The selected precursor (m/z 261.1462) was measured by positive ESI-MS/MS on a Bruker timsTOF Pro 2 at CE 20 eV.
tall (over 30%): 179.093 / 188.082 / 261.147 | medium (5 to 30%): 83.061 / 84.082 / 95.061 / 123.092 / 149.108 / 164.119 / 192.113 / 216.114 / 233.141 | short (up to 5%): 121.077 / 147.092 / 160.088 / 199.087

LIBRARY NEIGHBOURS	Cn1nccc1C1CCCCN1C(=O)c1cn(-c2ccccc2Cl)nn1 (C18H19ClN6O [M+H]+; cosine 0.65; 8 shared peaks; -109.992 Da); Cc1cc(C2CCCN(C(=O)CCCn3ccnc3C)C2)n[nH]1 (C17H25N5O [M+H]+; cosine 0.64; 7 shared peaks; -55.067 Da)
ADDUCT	[M+H]+
CANDIDATE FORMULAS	C12H16N6O (+1.4 ppm), C7H16F4N6 (+6.4 ppm), C6H18F2N6O3 (-7.4 ppm), C16H20O3 (-8.9 ppm); 14 CHNOPSFCl formulas within 10 ppm
FORMULA	C12H16N6O
SMILES	Cn1nccc1C1CCCCN1C(=O)c1c[nH]nn1
